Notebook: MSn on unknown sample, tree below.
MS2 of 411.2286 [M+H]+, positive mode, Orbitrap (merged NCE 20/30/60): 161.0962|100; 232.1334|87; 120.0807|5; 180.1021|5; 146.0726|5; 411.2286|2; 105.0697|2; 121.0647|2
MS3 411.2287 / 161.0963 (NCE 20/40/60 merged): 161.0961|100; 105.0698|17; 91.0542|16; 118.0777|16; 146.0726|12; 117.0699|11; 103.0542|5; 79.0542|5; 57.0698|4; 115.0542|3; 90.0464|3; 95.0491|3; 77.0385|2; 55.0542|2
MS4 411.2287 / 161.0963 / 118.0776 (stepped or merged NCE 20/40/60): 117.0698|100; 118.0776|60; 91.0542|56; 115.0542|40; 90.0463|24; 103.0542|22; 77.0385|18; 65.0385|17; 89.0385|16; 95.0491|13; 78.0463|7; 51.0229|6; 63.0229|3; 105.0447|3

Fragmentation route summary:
C24H31N2O4+, minus C13H18N2O3 gives C11H13O+, minus C2H3O gives C9H10+
Question: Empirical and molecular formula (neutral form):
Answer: C24H30N2O4
Question: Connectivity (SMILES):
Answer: COC(=O)C(Cc1ccccc1)NC(=O)CCNC(=O)c1ccc(C(C)(C)C)cc1
